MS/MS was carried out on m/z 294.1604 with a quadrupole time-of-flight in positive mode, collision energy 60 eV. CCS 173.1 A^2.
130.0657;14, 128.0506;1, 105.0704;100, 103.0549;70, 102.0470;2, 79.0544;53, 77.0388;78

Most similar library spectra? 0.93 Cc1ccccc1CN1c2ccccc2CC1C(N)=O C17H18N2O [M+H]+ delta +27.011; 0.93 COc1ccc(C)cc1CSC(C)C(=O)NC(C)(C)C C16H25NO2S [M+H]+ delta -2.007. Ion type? [M+H]+. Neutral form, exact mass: 293.1528. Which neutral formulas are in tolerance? C18H19N3O (+1.1 ppm), C10H20F5N3O (+1.6 ppm), C8H20FN9S (-5.2 ppm), C13H25FNO3P (-8.5 ppm); 16 CHNOPSFCl formulas within 10 ppm. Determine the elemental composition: C18H19N3O. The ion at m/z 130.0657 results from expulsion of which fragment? C9H12N2O. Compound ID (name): 3-[1-(4-cyanophenyl)ethyl]-1-(1-phenylethyl)urea. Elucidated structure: CC(NC(=O)NC(C)c1ccc(C#N)cc1)c1ccccc1.
